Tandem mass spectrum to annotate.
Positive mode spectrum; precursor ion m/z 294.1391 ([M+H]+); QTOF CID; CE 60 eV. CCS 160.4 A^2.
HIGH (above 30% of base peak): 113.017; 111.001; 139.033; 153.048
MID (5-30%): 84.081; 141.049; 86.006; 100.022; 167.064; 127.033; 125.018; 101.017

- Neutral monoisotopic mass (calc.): 293.1310
- Which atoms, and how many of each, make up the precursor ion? C13H20N5OS+
- Which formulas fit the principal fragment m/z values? 139.033 C6H7N2S+; 113.017 C4H5N2S+; 111.001 C4H3N2S+
- m/z 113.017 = C4H5N2S+
- Identify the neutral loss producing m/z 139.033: C7H13N3O
- Based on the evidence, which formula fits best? C13H19N5OS
- Degrees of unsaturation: 7
- Detected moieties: tertiary amine; aniline nitrogen; thiazole
- Inferred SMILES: Cc1nc(C(C)N2CCCN(c3nccs3)CC2)no1
